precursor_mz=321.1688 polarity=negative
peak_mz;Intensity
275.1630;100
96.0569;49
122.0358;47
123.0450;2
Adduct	[M+HCOO]-
Formula	C13H20N6O
Fragments	275.1630 C13H19N6O-; 122.0358 C5H4N3O-; 96.0569 C4H6N3-
Name	3-[1-(butan-2-yl)-5-methyl-1H-pyrazol-4-yl]-1-(3-methyl-1H-pyrazol-5-yl)urea
Smiles	CCC(C)n1ncc(NC(=O)Nc2cc(C)n[nH]2)c1C
Instrument	Bruker timsTOF Pro 2
Collision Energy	20 eV
Ccs	182.0
